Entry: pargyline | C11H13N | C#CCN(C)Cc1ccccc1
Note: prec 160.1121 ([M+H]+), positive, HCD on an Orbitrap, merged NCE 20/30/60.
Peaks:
**Strong, over 30%** 91.0539 [C7H7+]
**Medium, 5 to 30%** 65.0382 [C5H5+]; 160.1120 [C11H14N+]
**Weak, up to 5%** 56.0493 [C3H6N+]; 68.0492 [C4H6N+]; 129.0697 [C10H9+]
